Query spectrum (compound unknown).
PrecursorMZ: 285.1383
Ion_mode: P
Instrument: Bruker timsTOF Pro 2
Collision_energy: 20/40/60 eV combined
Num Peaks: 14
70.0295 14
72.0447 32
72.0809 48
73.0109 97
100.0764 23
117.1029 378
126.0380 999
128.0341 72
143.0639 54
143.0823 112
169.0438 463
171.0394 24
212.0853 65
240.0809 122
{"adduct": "[M+H]+", "formula": "C12H20N4O2S", "smiles": "Cc1csc(C(C)NC(=O)NC(C)C(=O)N(C)C)n1", "name": "(2S)-N,N-dimethyl-2-({[1-(4-methyl-1,3-thiazol-2-yl)ethyl]carbamoyl}amino)propanamide"}
